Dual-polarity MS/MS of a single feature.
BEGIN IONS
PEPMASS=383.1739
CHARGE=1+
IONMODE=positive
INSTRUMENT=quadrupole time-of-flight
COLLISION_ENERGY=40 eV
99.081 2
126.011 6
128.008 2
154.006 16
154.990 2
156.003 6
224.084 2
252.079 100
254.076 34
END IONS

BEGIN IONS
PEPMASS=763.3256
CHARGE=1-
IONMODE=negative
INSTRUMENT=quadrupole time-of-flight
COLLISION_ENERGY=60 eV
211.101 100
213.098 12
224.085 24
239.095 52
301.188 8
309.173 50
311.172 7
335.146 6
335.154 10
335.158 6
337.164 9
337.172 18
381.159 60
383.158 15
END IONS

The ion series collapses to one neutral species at 382.1666 from 383.1739 as [M+H]+, 382.1664 from 763.3256 as [2M-H]-.
Formula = C19H27ClN2O4
Fragments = from the [M+H]+ precursor, 252.079 C13H15ClNO2+, 154.006 C7H5ClNO+, 126.011 C6H5ClN+
Smiles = CCC(C)N(CC(=O)O)C(=O)c1cc(NC(=O)CC(C)(C)C)ccc1Cl
Name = 2-[N-(butan-2-yl)-1-[2-chloro-5-(3,3-dimethylbutanamido)phenyl]formamido]acetic acid
